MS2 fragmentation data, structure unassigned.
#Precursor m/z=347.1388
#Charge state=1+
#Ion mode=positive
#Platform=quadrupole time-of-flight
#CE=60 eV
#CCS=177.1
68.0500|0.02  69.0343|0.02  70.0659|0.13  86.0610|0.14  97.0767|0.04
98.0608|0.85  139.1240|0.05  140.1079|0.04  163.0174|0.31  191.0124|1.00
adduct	[M+H]+
formula	C16H18F4N2O2
name	2-fluoro-N-[4-(2-oxopyrrolidin-1-yl)butan-2-yl]-5-(trifluoromethyl)benzamide
smiles	CC(CCN1CCCC1=O)NC(=O)c1cc(C(F)(F)F)ccc1F
